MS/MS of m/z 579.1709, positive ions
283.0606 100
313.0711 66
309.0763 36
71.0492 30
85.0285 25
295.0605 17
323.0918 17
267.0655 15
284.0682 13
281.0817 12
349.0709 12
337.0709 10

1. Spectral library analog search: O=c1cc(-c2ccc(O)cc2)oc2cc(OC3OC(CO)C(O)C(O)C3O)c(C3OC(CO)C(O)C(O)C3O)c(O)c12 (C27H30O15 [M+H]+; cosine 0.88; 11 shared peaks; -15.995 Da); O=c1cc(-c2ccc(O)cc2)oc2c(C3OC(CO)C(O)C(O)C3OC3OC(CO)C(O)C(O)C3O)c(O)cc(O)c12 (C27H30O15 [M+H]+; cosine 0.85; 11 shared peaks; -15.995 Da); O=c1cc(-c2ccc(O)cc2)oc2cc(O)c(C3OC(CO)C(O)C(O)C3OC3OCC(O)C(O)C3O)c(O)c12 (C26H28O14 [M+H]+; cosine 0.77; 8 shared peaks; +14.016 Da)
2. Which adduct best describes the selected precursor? [M+H]+
3. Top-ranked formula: C27H30O14
4. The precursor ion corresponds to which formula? C27H31O14+
5. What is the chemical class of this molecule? Phenylpropanoids and polyketides > Flavonoids > Flavonoid glycosides
6. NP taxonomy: Shikimates and Phenylpropanoids; Flavonoids
7. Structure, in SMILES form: CC1OC(OC2C(c3c(O)cc4oc(-c5ccc(O)cc5)cc(=O)c4c3O)OC(CO)C(O)C2O)C(O)C(O)C1O
8. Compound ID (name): isovitexin 2''-O-rhamnoside
9. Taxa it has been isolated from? Tripterospermum japonicum, Tripterospermum chinense, Crataegus pinnatifida and others
10. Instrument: Orbitrap ID-X
11. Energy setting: NCE 60%
